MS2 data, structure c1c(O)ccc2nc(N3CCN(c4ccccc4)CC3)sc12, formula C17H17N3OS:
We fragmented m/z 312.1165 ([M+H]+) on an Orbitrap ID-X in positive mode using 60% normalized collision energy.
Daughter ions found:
tall (over 30%): 193.043 [C9H9N2OS+], 120.080 [C8H10N+], 166.032, 118.065 [C8H8N+]
medium (5 to 30%): 152.016 [C7H6NOS+], 125.005, 104.049 [C7H6N+], 103.054 [C8H7+], 219.059 [C11H11N2OS+], 133.052, 151.008 [C7H5NOS+], 165.011 [C7H5N2OS+], 95.049, 91.054 [C7H7+]
short (up to 5%): 93.069, 191.027 [C9H7N2OS+]
